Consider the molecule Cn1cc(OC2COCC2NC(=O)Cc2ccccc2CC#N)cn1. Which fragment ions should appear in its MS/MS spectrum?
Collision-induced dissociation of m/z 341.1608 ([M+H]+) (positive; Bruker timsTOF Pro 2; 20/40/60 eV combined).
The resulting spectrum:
99.056:92 (C4H7N2O+)
103.055:335 (C8H7+)
130.066:573 (C9H8N+)
167.082:468 (C8H11N2O2+)
184.109:271 (C8H14N3O2+)
323.151:107 (C18H19N4O2+)
341.161:1000 (C18H21N4O3+)
